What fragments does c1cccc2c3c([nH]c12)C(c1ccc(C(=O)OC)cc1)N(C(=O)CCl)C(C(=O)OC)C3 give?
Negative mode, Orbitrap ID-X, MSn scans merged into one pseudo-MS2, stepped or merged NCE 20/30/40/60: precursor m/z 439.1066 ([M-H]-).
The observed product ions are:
strong (>30%): 276.1019 216.0813 217.0892
medium (5-30%): 261.0786 215.0736 274.0866
weak (<5%): 439.1048 403.1285
